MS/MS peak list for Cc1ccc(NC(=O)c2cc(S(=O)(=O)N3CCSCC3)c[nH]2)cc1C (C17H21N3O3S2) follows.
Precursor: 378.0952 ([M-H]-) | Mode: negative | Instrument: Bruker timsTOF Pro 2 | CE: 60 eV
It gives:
minor:
64.019 [C4H2N-] 65.027 [C4H3N-]
intermediate:
81.022 148.077 [C9H10NO-] 183.092 [C12H11N2-] 228.090
dominant:
128.989 [C4H3NO2S-] 211.088 [C13H11N2O-] 212.094 [C13H12N2O-]
CCS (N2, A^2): 198.2
